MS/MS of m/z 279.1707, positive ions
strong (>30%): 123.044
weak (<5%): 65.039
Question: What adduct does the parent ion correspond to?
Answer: [M+H]+
Question: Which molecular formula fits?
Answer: C15H22N2O3
Question: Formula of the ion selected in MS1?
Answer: C15H23N2O3+
Question: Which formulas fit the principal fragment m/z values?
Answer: 123.044 C7H7O2+, 65.039 C5H5+
Question: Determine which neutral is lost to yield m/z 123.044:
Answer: C8H16N2O
Question: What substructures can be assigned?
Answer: amide, furan
Question: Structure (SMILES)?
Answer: N(CC(=O)NC1CCCCC1)C(=O)c1c(C)coc1C
Question: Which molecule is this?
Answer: N-cyclohexyl-2-[(2,4-dimethylfuran-3-yl)formamido]acetamide
Question: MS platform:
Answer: Bruker timsTOF Pro 2
Question: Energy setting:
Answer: 60 eV
Question: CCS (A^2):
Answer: 240.7
